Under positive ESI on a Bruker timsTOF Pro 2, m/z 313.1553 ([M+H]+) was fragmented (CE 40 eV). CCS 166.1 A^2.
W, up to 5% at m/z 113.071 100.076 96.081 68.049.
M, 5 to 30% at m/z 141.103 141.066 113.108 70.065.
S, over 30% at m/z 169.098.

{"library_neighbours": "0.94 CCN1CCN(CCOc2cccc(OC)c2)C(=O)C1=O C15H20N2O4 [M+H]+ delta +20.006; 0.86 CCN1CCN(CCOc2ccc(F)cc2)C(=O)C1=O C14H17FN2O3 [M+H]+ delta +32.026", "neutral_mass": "312.1474", "formula": "C18H20N2O3", "precursor_ion": "C18H21N2O3+", "fragments": "169.098 C8H13N2O2+; 141.103 C7H13N2O+; 141.066 C6H9N2O2+; 113.108 C6H13N2+; 70.065 C4H8N+", "smiles": "CCN1CCN(CCOc2ccc3ccccc3c2)C(=O)C1=O"}
